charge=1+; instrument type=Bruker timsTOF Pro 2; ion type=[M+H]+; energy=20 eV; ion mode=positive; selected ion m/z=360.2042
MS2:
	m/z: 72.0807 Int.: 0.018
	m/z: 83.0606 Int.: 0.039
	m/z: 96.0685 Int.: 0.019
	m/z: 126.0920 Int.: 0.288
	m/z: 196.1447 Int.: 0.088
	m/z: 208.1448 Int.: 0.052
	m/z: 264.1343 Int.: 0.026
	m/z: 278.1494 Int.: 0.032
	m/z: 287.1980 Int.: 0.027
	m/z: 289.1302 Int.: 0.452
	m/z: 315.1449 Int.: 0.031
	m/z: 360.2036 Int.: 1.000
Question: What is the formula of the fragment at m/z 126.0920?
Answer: C7H12NO+
Question: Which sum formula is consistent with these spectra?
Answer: C18H25N5O3
Question: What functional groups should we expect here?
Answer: amide; tertiary amine; morpholine; imidazole
Question: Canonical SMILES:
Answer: CCN1CCOC(CNC(=O)c2conc2C2CC2)C1c1cncn1C
